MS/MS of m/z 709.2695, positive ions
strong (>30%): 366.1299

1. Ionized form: [2M+Na]+
2. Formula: C17H20F3NO3
3. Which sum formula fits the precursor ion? C34H40F6N2NaO6+
4. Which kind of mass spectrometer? Bruker timsTOF Pro 2
5. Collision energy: 20 eV
6. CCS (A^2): 237.9
